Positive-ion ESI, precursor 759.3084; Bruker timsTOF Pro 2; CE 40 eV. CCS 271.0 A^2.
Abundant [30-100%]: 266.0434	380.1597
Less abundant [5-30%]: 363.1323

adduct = [2M+H]+
formula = C19H20F3N3O2
groups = amide; primary amine; benzene ring; pyridine; piperidine; trifluoromethyl
smiles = CC1CC(N)CCN1C(=O)c1ccc(Oc2ccc(C(F)(F)F)cn2)cc1
